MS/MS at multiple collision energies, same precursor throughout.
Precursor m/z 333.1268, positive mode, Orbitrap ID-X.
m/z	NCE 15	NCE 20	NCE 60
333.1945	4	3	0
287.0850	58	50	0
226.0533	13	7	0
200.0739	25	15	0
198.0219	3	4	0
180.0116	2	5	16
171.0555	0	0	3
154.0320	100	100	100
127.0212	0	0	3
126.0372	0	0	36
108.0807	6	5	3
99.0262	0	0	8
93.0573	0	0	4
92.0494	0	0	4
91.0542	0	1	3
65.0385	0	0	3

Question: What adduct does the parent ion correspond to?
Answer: [M+H]+
Question: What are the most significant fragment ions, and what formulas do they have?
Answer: 287.0850 C15H15N2O2S+; 226.0533 C10H12NO3S+; 200.0739 C9H14NO2S+; 180.0116 C8H6NO2S+; 154.0320 C7H8NOS+; 126.0372 C6H8NS+
Question: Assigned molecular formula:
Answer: C17H20N2O3S
Question: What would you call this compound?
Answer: ethyl 4,5-dimethyl-2-[(2-toluidinocarbonyl)amino]-3-thiophenecarboxylate
Question: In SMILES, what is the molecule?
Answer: CCOC(=O)c1c(NC(=O)Nc2ccccc2C)sc(C)c1C
